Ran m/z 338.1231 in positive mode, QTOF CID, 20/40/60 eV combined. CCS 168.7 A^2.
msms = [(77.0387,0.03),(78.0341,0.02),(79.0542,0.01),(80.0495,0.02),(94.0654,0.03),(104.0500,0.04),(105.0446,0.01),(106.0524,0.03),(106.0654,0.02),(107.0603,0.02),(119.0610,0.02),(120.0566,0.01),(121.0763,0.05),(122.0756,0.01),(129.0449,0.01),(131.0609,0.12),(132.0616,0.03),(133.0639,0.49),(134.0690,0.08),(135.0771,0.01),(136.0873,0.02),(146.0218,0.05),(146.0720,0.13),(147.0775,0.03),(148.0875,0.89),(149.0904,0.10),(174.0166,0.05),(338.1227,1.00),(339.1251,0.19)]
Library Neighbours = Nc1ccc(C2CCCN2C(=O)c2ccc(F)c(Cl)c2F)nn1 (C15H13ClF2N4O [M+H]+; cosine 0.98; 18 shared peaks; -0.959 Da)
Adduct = [M+H]+
Formula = C15H14F3N5O
Fragments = 174.0166 C7H3F3NO+, 146.0218 C6H3F3N+, 131.0609 C8H7N2+, 121.0763 C7H9N2+, 104.0500 C7H6N+
Smiles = Nc1ccc(C2CCCN2C(=O)c2ccncc2C(F)(F)F)nn1
Name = 6-{1-[3-(trifluoromethyl)pyridine-4-carbonyl]pyrrolidin-2-yl}pyridazin-3-amine
